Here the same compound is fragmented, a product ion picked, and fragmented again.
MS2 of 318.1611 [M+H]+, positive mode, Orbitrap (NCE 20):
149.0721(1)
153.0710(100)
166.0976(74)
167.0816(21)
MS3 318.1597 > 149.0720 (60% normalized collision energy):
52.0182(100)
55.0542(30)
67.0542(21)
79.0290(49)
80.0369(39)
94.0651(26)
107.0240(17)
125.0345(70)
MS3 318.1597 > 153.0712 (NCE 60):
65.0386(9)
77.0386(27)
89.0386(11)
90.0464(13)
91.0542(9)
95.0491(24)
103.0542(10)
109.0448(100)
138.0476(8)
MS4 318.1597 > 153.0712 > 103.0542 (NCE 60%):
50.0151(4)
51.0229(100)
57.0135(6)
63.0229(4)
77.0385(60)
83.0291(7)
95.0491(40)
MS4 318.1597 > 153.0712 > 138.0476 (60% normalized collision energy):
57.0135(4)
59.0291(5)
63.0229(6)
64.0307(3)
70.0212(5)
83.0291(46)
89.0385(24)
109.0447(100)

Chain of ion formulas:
C17H21FN3O2+ -(C8H11N3O)-> C9H10FO+ -(CH3FO)-> C8H7+
C17H21FN3O2+ -(C8H11N3O)-> C9H10FO+ -(CH3)-> C8H7FO+
Q: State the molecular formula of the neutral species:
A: C17H20FN3O2
Q: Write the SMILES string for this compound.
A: COc1ccc(C(C)NC(=O)c2cn3c(n2)CCCC3)cc1F
